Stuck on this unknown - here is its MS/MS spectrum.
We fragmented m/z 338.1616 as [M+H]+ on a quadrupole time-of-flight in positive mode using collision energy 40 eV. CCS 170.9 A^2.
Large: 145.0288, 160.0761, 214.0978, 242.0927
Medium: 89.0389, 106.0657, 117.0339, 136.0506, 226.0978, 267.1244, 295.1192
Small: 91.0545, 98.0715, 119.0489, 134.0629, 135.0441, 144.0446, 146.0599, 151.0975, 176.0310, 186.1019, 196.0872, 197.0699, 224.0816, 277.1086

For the [M+H]+ case the neutral comes to 338.1616 - 1.0073 = 337.1543 Da.
For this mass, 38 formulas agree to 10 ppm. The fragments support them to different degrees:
C18H19N5O2 +1.3 ppm, 98%
C13H20ClN9 +3.9 ppm, 88%
C11H24FN7S2 +7.3 ppm, 93%
C16H18F3N5 +8.6 ppm, 87%
Best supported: C18H19N5O2, mass error +1.3 ppm, RDBE 12.
Working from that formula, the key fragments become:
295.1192 C16H15N4O2+, loss of C2H5N
267.1244 C15H15N4O+, loss of C3H5NO
242.0927 C13H12N3O2+, loss of C5H8N2
226.0978 C13H12N3O+, loss of C5H8N2O
214.0978 C12H12N3O+, loss of C6H8N2O
160.0761 C10H10NO+, loss of C8H10N4O
145.0288 C9H5O2+, loss of C9H15N5
117.0339 C8H5O+, loss of C10H15N5O
106.0657 C7H8N+, loss of C11H12N4O2
Candidate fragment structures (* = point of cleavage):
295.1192 *Cn1nc(NC(=O)C2CN(C)C(=O)c3ccccc32)cc1C
267.1244 *c1ccccc1C(*)C(=O)Nc1cc(C)n(CCC#N)n1
160.0761 *C1CN(C)C(=O)c2ccccc21
Identified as c1(NC(=O)C2CN(C)C(=O)c3ccccc32)cc(C)n(CCC#N)n1 (molecular formula C18H19N5O2).
